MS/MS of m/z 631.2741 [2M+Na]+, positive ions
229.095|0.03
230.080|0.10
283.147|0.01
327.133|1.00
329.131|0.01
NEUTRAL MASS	304.1423
FORMULA	C16H20N2O4
SMILES	O=C(CCCNC(=O)c1ccccc1)NC(C(=O)O)C1CC1
INSTRUMENT	Bruker timsTOF Pro 2
COLLISION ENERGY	40 eV
CCS	250.0
